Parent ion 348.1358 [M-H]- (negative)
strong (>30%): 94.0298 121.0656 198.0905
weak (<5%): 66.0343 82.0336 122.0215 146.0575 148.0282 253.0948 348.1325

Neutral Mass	349.1426
Formula	C20H19N3O3
Precursor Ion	C20H18N3O3-
Fragments	198.0905 C13H12NO-, 148.0282 C7H4N2O2-, 121.0656 C8H9O-, 94.0298 C5H4NO-, 66.0343 C4H4N-
Smiles	Cc1cccc(Oc2cc(CNC(=O)c3cc[nH]c(=O)c3)ccn2)c1C
Instrument	Bruker timsTOF Pro 2
Collision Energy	40 eV
Ccs	188.1
